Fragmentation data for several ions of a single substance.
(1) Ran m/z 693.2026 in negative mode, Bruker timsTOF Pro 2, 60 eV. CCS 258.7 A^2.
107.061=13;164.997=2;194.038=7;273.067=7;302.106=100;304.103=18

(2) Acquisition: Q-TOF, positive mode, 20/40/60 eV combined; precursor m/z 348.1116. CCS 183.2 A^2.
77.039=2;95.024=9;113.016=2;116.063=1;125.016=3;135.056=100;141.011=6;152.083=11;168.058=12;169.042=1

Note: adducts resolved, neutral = 347.1049 from 693.2026 as [2M-H]-; 347.1043 from 348.1116 as [M+H]+.
Formula: C17H18ClN3O3
Fragments: from the [M+H]+ precursor, 168.058 C9H11ClN+, 152.083 C7H10N3O+, 141.011 C7H6ClO+, 135.056 C7H7N2O+, 95.024 C4H3N2O+
Smiles: O=C(NC(CC)(C(=O)O)c1ccc(Cl)cc1)c1cnn(C2CC2)c1
